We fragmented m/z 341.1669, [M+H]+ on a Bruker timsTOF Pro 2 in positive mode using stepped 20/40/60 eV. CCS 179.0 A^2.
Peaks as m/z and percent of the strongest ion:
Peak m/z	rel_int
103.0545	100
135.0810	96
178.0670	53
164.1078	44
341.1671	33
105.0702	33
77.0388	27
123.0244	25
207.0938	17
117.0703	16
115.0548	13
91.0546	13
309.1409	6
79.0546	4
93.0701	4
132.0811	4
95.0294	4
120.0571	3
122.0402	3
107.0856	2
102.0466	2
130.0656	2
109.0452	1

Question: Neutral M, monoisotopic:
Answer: 340.1587
Question: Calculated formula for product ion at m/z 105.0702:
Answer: C8H9+
Question: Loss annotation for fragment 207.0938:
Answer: C9H10O
Question: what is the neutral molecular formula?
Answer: C20H21FN2O2
Question: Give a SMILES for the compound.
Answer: COCC(NCCc1coc(-c2ccc(F)cc2)n1)c1ccccc1
